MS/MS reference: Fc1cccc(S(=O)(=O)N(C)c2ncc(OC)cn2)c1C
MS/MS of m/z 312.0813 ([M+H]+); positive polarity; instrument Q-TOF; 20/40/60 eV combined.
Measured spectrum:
69.045 [6] "C3H5N2+"
96.056 [44] "C4H6N3+"
109.044 [4]
110.048 [20] "C5H6N2O+"
111.056 [78] "C5H7N2O+"
124.051 [37] "C5H6N3O+"
138.067 [26] "C6H8N3O+"
139.074 [100]
312.082 [83] "C13H15FN3O3S+"
Ion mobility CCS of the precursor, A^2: 163.4
